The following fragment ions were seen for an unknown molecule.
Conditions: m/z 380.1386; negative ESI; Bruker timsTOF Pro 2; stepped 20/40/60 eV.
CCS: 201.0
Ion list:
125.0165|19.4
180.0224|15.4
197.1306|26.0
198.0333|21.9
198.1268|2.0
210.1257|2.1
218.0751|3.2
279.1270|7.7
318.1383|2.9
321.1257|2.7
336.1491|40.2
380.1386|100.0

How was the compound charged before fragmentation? [M-H]-
Formula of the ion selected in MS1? C18H23ClN3O4-
Dominant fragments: 336.1491 C17H23ClN3O2-; 198.0333 C9H9ClNO2-; 197.1306 C10H17N2O2-
Fragment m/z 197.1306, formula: C10H17N2O2-
Which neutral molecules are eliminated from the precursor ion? CO2 (carbon dioxide) to 336.1491
Determine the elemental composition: C18H24ClN3O4
Functional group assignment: carboxylic acid, amide, urea, benzene ring, piperidine, aryl chloride
Deduced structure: CN(C)C(=O)N1CCC(C(=O)N(CC(=O)O)Cc2ccc(Cl)cc2)CC1
Name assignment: 2-{N-[(4-chlorophenyl)methyl]-1-[1-(dimethylcarbamoyl)piperidin-4-yl]formamido}acetic acid
